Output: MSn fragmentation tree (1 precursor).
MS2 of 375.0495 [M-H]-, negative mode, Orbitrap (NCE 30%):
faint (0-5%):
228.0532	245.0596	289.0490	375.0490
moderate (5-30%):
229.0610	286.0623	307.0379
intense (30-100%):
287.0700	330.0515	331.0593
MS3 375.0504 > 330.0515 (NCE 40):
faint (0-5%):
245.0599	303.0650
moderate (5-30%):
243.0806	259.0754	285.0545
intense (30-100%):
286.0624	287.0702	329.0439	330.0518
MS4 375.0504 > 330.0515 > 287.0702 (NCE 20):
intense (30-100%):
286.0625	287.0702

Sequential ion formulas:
C21H11O7- -(CHO2)-> C20H10O5-
FORMULA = C21H12O7
NAME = 5-Carboxyfluorescein
SMILES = O=C(O)c1ccc2c(c1)C(=O)OC21c2ccc(O)cc2Oc2cc(O)ccc21
